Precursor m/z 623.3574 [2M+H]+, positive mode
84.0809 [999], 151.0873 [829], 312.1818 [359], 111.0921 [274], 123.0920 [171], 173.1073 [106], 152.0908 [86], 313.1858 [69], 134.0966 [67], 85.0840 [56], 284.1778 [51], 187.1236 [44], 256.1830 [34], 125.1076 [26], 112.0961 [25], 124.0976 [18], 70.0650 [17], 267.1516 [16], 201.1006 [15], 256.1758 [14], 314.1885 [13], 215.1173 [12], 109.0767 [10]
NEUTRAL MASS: 311.1746
FORMULA: C17H21N5O
FRAGMENTS: 312.1818 C17H22N5O+, 134.0966 C9H12N+, 84.0809 C5H10N+
SMILES: Cc1ccc2c(c1)CCN2C(=O)c1cn(CC2CCCN2)nn1
INSTRUMENT: Bruker timsTOF Pro 2
COLLISION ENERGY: 40 eV
CCS: 244.8
